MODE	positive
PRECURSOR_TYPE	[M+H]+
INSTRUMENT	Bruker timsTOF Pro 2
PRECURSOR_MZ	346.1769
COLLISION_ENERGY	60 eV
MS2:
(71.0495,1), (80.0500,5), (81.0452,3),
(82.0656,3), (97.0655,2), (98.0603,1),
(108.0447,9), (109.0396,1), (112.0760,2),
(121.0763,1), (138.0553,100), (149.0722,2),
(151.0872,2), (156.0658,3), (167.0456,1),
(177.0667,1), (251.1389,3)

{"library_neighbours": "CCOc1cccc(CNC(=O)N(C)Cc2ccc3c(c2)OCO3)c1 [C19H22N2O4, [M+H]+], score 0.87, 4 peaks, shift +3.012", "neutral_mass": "345.1689", "candidate_formulas": "C18H29ClFNS (+0.9 ppm), C18H23N3O4 (+2.2 ppm), C15H30ClF2NOS (-2.5 ppm), C16H28FN3S2 (-3.6 ppm), C17H26F2NO2P (+7.8 ppm); 47 CHNOPSFCl formulas within 10 ppm", "formula": "C18H23N3O4", "smiles": "CCCc1cc(C(=O)N2CC(OC)CC2COc2cccnc2)no1"}
